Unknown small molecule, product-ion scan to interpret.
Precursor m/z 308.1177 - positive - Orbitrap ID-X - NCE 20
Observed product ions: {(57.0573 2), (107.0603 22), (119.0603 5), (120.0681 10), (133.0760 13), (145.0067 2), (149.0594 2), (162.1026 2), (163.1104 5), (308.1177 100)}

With [M+H]+ as the ion type, we get M = 308.1177 - 1.0073 = 307.1104.
Taking C13H17N5O2S from the 22 candidates at 5 ppm (+0.4 ppm error, RDBE 8).
How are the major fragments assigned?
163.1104 C9H13N3+, loss of C4H5N2O2S
133.0760 C8H9N2+, loss of C5H9N3O2S
120.0681 C7H8N2+, loss of C6H10N3O2S
119.0603 C7H7N2+, loss of C6H11N3O2S
107.0603 C6H7N2+, loss of C7H11N3O2S
Fragment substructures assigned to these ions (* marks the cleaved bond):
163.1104 *N(C)C1CN(c2ccccn2)C1
133.0760 *C1CN(c2ccccn2)C1
120.0681 *CN(C*)c1ccccn1
119.0603 *CN(C*)c1ccccn1
What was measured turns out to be CN(C1CN(c2ccccn2)C1)S(=O)(=O)c1cnn(C)c1, i.e. C13H17N5O2S.
